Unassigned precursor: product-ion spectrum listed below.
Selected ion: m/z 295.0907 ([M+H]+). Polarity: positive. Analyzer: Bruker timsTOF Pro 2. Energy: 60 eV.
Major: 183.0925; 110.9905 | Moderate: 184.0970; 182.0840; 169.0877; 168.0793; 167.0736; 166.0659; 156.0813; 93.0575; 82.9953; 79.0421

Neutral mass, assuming [M+H]+: 295.0907 - 1.0073 = 294.0834 Da.
Q: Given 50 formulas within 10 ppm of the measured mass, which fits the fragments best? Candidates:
C14H15FN2O2S -1.4 ppm, 97%
C9H16ClFN6S +1.5 ppm, 97%
C17H14N2OS +2.5 ppm, 97%
C9H18N4O3S2 +4.7 ppm, 100%
C14H12F2N2O3 +6.2 ppm, 97%
The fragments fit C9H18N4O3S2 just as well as C17H14N2OS, but the true formula is C17H14N2OS (+2.5 ppm, RDBE 12).
The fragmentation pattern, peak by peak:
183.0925 C12H11N2+, loss of C5H4OS
169.0877 C12H11N+, loss of C5H4NOS
168.0793 C12H10N+, loss of C5H5NOS
167.0736 C12H9N+, loss of C5H6NOS
110.9905 C5H3OS+, loss of C12H12N2
Suggested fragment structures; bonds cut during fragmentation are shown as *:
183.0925 *Nc1ccc(Cc2ccncc2)cc1
169.0877 *c1ccc(Cc2ccncc2)cc1
168.0793 *c1ccc(Cc2ccncc2)cc1
167.0736 *c1ccc(Cc2ccncc2)cc1
Note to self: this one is O=C(Nc1ccc(Cc2ccncc2)cc1)c1cccs1, C17H14N2OS.
